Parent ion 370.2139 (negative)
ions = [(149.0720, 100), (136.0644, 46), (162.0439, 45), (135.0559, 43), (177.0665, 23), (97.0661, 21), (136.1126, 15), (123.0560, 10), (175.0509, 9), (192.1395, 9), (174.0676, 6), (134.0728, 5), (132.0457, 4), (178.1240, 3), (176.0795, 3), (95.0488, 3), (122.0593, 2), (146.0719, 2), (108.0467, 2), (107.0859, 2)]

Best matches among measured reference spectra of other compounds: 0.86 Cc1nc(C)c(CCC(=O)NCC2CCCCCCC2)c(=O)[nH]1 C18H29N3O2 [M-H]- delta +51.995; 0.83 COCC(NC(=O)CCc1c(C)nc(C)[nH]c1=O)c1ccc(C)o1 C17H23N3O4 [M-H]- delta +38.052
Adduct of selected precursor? [M-H]-
What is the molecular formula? C21H29N3O3
Interpret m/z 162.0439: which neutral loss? C13H22NO
Propose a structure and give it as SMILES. CCc1ccc(C2CCCCCN2C(=O)CCc2c(C)nc(C)[nH]c2=O)o1
Instrument: Bruker timsTOF Pro 2
Collision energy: 60 eV
Collision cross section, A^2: 195.4
